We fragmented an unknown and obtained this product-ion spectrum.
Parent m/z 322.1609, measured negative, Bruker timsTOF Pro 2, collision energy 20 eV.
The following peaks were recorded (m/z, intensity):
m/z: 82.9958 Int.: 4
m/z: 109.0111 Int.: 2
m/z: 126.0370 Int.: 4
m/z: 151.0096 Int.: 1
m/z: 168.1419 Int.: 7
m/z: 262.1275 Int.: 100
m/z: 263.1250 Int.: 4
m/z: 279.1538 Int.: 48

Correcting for [M-H]-, the parent compound comes out at 322.1609 + 1.0073 = 323.1682 Da.
For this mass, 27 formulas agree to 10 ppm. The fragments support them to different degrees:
C16H25N3O2S +4.4 ppm, 99%
C13H23F2N3O4 +7.8 ppm, 99%
C9H22FN9OS +9.2 ppm, 95%
Product-ion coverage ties C16H25N3O2S with C13H23F2N3O4; formula assigned as C16H25N3O2S (+4.4 ppm, RDBE 6).
My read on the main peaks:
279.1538 C15H23N2OS-, loss of isocyanic acid (CHNO)
263.1250 C14H19N2OS-, loss of C2H5NO
262.1275 C15H20NOS-, loss of CH4N2O
168.1419 C10H18NO-, loss of C6H6N2OS
82.9958 C4H3S-, loss of C12H21N3O2
The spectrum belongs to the C16H25N3O2S compound CC1CCC(C)(NC(=O)CC(NC(N)=O)c2cccs2)CC1.
